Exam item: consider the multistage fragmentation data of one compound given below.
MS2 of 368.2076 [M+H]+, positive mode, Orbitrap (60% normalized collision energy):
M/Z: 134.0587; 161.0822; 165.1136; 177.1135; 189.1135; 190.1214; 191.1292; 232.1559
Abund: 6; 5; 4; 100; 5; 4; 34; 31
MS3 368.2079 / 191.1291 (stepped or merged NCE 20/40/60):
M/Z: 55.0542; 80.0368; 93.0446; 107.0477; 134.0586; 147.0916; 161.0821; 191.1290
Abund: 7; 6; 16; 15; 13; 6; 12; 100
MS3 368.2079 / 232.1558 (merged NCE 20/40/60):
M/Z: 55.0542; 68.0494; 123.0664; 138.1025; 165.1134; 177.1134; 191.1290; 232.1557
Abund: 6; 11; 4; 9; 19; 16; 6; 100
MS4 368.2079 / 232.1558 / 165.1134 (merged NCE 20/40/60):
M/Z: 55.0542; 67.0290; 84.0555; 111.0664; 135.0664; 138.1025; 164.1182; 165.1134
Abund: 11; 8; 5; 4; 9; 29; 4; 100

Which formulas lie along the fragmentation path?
C20H26N5O2+, minus C10H11NO2 gives C10H15N4+
C20H26N5O2+, minus C8H8O2 gives C12H18N5+, minus C4H5N gives C8H13N4+
- Which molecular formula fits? C20H25N5O2
- Assigned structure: CCC1CN2C=NC(N3CCN(C(=O)COc4ccccc4)CC3)=CC2=N1
- What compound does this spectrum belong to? 1-(4-{2-ETHYL-2H,3H-IMIDAZO[1,2-C]PYRIMIDIN-7-YL}PIPERAZIN-1-YL)-2-PHENOXYETHAN-1-ONE
